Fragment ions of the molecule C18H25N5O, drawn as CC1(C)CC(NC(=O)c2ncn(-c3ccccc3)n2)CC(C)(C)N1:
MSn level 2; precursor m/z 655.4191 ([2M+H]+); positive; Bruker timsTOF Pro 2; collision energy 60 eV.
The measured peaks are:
mass      Intensity label
-----------------------------
123.117   0.124     C9H15+
140.144   0.075     C9H18N+
172.051   0.053     C9H6N3O+
189.077   0.387     C9H9N4O+
215.091   0.039     C11H11N4O+
237.114   0.100     C14H13N4+
238.099   0.029     C14H12N3O+
255.124   1.000     C14H15N4O+
311.187   0.069     C18H23N4O+
328.214   0.476     C18H26N5O+
CCS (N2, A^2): 275.4
